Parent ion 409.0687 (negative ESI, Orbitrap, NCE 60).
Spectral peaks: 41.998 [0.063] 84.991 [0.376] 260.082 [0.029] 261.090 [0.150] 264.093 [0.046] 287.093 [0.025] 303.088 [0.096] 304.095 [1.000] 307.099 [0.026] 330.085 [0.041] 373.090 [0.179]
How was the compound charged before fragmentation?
[M+Cl]-
The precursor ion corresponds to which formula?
C18H13ClF3N4O2-
Which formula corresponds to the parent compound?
C18H13F3N4O2
Notes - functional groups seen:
amide; aniline nitrogen; benzene ring; pyrimidine; trifluoromethyl
Q: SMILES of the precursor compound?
O(c1ccc(Nc2cc(-c3cccc(C(N)=O)c3)ncn2)cc1)C(F)(F)F
Q: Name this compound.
GNF-2
